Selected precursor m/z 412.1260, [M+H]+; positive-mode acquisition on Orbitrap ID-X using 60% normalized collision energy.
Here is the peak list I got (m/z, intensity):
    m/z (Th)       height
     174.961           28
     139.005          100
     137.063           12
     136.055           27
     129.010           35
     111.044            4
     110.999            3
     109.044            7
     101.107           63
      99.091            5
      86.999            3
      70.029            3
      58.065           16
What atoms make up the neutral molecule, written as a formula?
C19H23ClFN3O2S
Propose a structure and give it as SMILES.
CN1CCN(C(CNS(=O)(=O)c2ccc(Cl)cc2)c2ccc(F)cc2)CC1
